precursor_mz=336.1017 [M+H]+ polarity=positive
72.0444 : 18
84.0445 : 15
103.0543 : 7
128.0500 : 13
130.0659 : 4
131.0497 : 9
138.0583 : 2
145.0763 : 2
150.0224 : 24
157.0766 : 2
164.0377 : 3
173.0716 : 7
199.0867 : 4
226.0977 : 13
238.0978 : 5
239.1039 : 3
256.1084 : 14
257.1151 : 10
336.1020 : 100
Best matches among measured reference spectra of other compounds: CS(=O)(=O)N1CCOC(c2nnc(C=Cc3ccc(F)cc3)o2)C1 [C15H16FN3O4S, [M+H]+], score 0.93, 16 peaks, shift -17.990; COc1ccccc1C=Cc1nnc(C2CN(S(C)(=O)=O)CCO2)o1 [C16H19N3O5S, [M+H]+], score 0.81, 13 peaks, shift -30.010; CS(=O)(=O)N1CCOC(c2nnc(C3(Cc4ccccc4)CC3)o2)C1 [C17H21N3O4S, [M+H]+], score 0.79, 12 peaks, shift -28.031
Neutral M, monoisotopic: 335.0940
Formulas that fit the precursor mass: C15H14F5NO2 (-0.1 ppm), C15H17N3O4S (+1.3 ppm), C12H24ClF2NOS2 (-3.5 ppm), C9H19F2N3O6S (-5.5 ppm); 75 CHNOPSFCl formulas within 10 ppm
Top-ranked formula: C15H17N3O4S
Enter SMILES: CS(=O)(=O)N1CCOC(c2nnc(C=Cc3ccccc3)o2)C1
Which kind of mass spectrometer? Bruker timsTOF Pro 2
Collision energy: stepped 20/40/60 eV
CCS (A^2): 177.6
